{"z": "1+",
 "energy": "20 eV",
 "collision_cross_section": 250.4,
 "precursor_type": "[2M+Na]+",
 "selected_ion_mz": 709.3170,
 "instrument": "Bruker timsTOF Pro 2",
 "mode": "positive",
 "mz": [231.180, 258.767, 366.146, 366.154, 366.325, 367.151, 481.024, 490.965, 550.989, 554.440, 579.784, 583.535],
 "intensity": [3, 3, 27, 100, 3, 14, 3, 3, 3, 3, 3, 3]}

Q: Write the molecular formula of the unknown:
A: C17H21N5O3
